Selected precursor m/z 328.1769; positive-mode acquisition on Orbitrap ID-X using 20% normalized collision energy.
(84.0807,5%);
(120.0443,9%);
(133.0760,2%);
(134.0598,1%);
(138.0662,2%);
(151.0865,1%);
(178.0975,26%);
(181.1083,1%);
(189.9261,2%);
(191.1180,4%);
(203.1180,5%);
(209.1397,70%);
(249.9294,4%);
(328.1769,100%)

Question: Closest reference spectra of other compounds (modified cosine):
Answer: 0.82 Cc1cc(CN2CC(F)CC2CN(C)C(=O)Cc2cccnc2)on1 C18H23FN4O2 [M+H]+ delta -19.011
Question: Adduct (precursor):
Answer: [M+H]+
Question: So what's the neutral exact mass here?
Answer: 327.1695
Question: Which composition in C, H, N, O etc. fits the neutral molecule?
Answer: C17H21N5O2
Question: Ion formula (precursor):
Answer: C17H22N5O2+
Question: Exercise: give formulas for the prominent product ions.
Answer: 209.1397 C10H17N4O+, 178.0975 C9H12N3O+, 120.0443 C7H6NO+
Question: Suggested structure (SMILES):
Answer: COc1nccnc1N1CCC(N(C)C(=O)Cc2cccnc2)C1
